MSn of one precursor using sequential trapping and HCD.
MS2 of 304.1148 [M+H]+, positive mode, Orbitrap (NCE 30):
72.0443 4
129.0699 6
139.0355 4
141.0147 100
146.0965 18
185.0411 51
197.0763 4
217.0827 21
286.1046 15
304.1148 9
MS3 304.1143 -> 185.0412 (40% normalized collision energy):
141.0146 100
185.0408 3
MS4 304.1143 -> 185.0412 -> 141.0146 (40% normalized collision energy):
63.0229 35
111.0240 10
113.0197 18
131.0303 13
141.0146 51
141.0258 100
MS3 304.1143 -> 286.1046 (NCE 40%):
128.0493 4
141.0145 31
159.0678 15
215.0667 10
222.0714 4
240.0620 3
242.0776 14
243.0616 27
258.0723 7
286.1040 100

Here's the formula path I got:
C17H16F2NO2+ -(C8H9N)-> C9H7F2O2+ -(C2H4O)-> C7H3F2O+
C17H16F2NO2+ -(H2O)-> C17H14F2NO+
FORMULA	C17H15F2NO2
SMILES	c1ccc(F)c(C(=O)N2CCOC(c3ccccc3)C2)c1F
